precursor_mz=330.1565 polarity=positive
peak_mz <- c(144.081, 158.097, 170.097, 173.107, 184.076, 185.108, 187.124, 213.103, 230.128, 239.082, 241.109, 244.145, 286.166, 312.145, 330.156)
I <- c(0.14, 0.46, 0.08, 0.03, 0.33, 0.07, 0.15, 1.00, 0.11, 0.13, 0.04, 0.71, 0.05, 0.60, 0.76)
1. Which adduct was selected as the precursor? [M+H]+
2. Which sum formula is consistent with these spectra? C16H19N5O3
3. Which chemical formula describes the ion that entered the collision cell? C16H20N5O3+
4. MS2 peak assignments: 312.145 C16H18N5O2+; 286.166 C15H20N5O+; 241.109 C13H13N4O+; 187.124 C12H15N2+; 185.108 C12H13N2+; 184.076 C12H10NO+; 173.107 C11H13N2+; 144.081 C10H10N+
5. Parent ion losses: H2O (water) to 312.145, CO2 (carbon dioxide) to 286.166
6. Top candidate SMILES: C(=O)(O)c1nnn(-c2cccc3c2CCN(C(=O)NCC)C3)c1C
7. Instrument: Bruker timsTOF Pro 2
8. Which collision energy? 20 eV
9. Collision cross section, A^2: 179.8
